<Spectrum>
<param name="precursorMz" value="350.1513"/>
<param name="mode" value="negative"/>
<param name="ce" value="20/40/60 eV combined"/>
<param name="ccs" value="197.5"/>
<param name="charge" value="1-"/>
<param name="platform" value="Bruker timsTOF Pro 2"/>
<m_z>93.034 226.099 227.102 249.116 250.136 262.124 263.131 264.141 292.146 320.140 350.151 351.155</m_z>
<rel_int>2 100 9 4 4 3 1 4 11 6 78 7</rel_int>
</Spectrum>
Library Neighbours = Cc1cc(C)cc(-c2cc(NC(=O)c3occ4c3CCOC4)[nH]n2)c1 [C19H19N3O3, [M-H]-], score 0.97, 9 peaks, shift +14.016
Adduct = [M-H]-
Candidate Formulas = C11H23FN7O3P (+0.5 ppm), C20H21N3O3 (+0.8 ppm), C13H21N9OS (-1.1 ppm), C19H26ClNO3 (-4.4 ppm), C16H27ClFNO4 (-7.7 ppm); 53 CHNOPSFCl formulas within 10 ppm
Formula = C20H21N3O3
Smiles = Cc1cc(C)c(-c2cc(NC(=O)c3occ4c3CCOC4)[nH]n2)cc1C
Name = N-[3-(2,4,5-trimethylphenyl)-1H-pyrazol-5-yl]-4H,6H,7H-furo[3,4-c]pyran-1-carboxamide
